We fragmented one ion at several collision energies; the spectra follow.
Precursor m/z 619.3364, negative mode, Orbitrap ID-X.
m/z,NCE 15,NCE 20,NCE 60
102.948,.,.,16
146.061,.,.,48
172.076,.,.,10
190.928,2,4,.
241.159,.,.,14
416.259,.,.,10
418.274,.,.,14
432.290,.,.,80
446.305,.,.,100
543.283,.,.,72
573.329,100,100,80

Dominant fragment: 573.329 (C33H44F3N2O3-) at low energy, 446.305 (C28H39F3N-) at high energy.
Q: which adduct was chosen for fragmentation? [M+HCOO]-
Annotate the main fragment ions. 573.329 C33H44F3N2O3-; 446.305 C28H39F3N-; 432.290 C27H37F3N-; 418.274 C28H36NO2-; 416.259 C28H34NO2-; 241.159 C17H21O-; 172.076 C11H10NO-; 146.061 C9H8NO-
Formula: C33H45F3N2O3
Structure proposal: CC1(C)CCC2(C(=O)NCC(F)(F)F)CCC3(C)C(C(=O)CC4C5(C)C=C(C#N)C(=O)C(C)(C)C5CCC43C)C2C1
Common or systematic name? CDDO-dhTFEA
